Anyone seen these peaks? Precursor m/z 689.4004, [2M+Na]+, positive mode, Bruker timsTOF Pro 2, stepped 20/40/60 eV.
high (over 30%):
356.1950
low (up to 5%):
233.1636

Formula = C18H27N3O3
Smiles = Cc1cc(CC(=O)N2CCCC(C(=O)N3CCC(C)CC3)C2)no1
Name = 2-(5-methyl-1,2-oxazol-3-yl)-1-[3-(4-methylpiperidine-1-carbonyl)piperidin-1-yl]ethan-1-one
